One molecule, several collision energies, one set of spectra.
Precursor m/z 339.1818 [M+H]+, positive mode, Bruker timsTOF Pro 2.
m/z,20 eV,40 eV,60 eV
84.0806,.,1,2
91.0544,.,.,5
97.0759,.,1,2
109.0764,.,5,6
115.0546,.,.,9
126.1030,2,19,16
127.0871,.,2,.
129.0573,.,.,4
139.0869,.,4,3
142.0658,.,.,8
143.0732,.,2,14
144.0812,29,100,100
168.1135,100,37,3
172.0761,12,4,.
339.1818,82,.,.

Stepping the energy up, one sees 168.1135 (C8H14N3O+) lose its lead to 144.0812 (C10H10N+).
Q: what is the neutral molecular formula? C19H22N4O2
SMILES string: Cc1nc(C2CCCN(C(=O)Cc3c[nH]c4c(C)cccc34)C2)no1
